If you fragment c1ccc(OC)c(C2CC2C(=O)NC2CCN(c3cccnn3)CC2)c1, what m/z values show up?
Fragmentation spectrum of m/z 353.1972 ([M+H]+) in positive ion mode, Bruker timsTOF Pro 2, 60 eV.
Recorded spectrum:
77.0394 8 C6H5+
81.0457 13 C4H5N2+
91.0548 76 C7H7+
103.0547 9 C8H7+
104.0628 13 C8H8+
107.0497 15 C7H7O+
108.0562 69 C5H6N3+
115.0549 59 C9H7+
117.0707 20 C9H9+
127.0548 16 C10H7+
128.0622 13 C10H8+
131.0497 70 C9H7O+
132.0573 51 C7H6N3+
134.0720 15 C7H8N3+
142.0418 10
143.0500 7 C10H7O+
144.0581 25 C8H6N3+
147.0813 18 C10H11O+
160.0524 100 C8H6N3O+
162.1032 16 C9H12N3+
Collision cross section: 186.1
